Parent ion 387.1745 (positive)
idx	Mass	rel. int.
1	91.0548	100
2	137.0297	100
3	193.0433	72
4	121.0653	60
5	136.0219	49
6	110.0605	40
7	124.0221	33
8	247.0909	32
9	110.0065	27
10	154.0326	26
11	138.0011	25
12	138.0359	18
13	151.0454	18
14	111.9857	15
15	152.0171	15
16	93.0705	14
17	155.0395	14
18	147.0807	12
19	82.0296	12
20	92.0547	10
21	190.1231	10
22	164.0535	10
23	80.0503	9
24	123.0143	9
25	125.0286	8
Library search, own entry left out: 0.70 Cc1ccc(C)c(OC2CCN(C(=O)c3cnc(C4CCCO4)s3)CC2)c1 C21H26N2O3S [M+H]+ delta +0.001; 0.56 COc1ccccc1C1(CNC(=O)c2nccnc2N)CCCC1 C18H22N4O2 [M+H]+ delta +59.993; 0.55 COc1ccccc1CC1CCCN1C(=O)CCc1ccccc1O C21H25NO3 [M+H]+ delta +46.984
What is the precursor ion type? [M+H]+
Monoisotopic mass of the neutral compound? 386.1664
Molecular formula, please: C21H26N2O3S
Determine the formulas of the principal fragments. 247.0909 C13H15N2OS+, 193.0433 C9H9N2OS+, 137.0297 C7H7NS+, 136.0219 C7H6NS+, 124.0221 C6H6NS+, 121.0653 C8H9O+, 110.0605 C6H8NO+, 91.0548 C7H7+
Substructure-indicative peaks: 91.0548 = benzyl/tropylium
Substructure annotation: amide, methoxy, benzene ring, piperidine, thiazole
What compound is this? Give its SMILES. COc1ccccc1CC1CCN(C(=O)c2cnc(C3CCCO3)s2)CC1
Identity: 4-[(2-methoxyphenyl)methyl]-1-[2-(oxolan-2-yl)-1,3-thiazole-5-carbonyl]piperidine
Instrument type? Bruker timsTOF Pro 2
Collision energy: 60 eV
Collision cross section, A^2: 204.4
